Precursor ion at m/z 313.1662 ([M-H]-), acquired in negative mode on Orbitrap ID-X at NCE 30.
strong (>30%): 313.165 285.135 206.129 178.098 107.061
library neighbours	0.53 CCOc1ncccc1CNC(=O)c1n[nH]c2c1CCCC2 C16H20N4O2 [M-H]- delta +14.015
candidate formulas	C9H26N6O4S (-0.5 ppm), C14H28F2O3S (+2.4 ppm), C17H22N4O2 (-2.5 ppm); 16 CHNOPSFCl formulas within 5 ppm
formula	C17H22N4O2
fragments	285.135 C15H17N4O2-; 178.098 C9H12N3O-; 107.061 C6H7N2-
neutral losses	C2H4 (ethylene) to 285.135
rdbe	9
smiles	CCOc1ncccc1CNC(=O)C1CCc2nc(C)[nH]c2C1
